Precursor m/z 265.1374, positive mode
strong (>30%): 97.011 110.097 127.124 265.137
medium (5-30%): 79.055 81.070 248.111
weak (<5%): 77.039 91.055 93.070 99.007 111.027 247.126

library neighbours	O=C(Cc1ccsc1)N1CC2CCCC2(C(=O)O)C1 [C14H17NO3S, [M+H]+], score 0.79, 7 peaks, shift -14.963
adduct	[M+H]+
neutral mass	264.1296
formula	C14H20N2OS
fragments	248.111 C14H18NOS+; 127.124 C7H15N2+; 110.097 C7H12N+; 97.011 C5H5S+; 81.070 C6H9+
groups	amide; primary amine; pyrrolidine; thiophene
smiles	c1ccc(CCC(=O)N2CC3CCC(N)C3C2)s1
name	1-{4-amino-octahydrocyclopenta[c]pyrrol-2-yl}-3-(thiophen-2-yl)propan-1-one
instrument	Bruker timsTOF Pro 2
collision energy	stepped 20/40/60 eV
ccs	155.2
